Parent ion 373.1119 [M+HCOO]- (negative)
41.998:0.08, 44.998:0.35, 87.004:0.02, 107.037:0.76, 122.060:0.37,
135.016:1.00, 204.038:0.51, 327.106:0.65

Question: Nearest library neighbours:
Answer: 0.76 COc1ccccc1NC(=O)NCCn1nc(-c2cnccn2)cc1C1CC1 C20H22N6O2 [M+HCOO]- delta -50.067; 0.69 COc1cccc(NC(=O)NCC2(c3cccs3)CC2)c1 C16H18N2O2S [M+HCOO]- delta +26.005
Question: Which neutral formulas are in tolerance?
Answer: C11H22ClFN4O2S (+0.3 ppm), C11H19ClF6N2 (-1.2 ppm), C12H26ClN2O2PS (-1.3 ppm), C14H15F3N4O2 (-3.1 ppm), C9H21N4O7P (-3.3 ppm); 30 CHNOPSFCl formulas within 5 ppm
Question: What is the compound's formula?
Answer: C14H15F3N4O2
Question: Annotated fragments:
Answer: 41.998 CNO-
Question: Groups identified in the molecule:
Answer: methoxy, urea, benzene ring, pyrazole, trifluoromethyl
Question: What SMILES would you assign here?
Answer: COc1cccc(NC(=O)NCCn2ccc(C(F)(F)F)n2)c1
Question: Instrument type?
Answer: Orbitrap ID-X
Question: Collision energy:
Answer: stepped or merged NCE 15/20/60
